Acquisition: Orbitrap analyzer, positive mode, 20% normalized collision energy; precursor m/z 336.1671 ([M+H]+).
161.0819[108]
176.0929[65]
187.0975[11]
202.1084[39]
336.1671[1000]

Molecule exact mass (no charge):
335.1607
Elemental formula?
C16H17N9
Determine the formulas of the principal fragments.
202.1084 C10H12N5+, 176.0929 C8H10N5+, 161.0819 C8H9N4+
Which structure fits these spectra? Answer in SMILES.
Cn1cnc2c(N3CCN(c4ncnc5cc[nH]c45)CC3)ncnc21
